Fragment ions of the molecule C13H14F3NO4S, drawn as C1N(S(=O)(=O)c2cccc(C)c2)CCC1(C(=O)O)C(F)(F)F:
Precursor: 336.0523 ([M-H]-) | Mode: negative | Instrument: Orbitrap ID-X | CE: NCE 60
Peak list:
68.995 100
109.027 53
155.017 28
63.962 27
91.000 21
106.066 16
170.028 11
154.009 8
